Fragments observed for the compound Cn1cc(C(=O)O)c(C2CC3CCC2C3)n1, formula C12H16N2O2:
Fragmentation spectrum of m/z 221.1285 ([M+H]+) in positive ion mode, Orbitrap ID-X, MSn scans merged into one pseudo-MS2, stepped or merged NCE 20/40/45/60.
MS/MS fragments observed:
mz 221.1284 intens 100.0 "C12H17N2O2+"
mz 95.0854 intens 29.6 "C7H11+"
mz 67.0540 intens 21.8 "C5H7+"
mz 185.1073 intens 21.5 "C12H13N2+"
mz 55.0541 intens 9.3 "C4H7+"
mz 203.1178 intens 6.6 "C12H15N2O+"
mz 139.0501 intens 6.1 "C6H7N2O2+"
mz 170.0838 intens 5.9 "C11H10N2+"
mz 135.0551 intens 3.8 "C7H7N2O+"
mz 93.0697 intens 3.5 "C7H9+"
mz 144.0807 intens 3.4 "C10H10N+"
mz 155.0602 intens 3.0 "C10H7N2+"
mz 115.0541 intens 2.8
mz 83.0601 intens 2.8 "C4H7N2+"
mz 51.0229 intens 2.7 "C4H3+"
mz 151.0501 intens 2.6 "C7H7N2O2+"
mz 95.0490 intens 2.4
